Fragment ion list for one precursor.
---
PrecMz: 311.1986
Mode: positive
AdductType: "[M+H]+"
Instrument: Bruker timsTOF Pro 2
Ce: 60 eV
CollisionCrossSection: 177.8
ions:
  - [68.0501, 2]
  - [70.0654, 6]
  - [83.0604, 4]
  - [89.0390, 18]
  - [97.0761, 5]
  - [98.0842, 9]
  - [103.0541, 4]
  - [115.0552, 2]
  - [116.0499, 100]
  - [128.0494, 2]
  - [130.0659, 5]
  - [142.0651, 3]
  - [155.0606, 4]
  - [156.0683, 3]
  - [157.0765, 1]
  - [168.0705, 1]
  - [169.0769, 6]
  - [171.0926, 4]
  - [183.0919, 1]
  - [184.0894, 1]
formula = C17H22N6
smiles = Cc1nnc(CN2CCN(Cc3ccc(C#N)cc3)CC2)n1C
name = 4-({4-[(4,5-dimethyl-4H-1,2,4-triazol-3-yl)methyl]piperazin-1-yl}methyl)benzonitrile
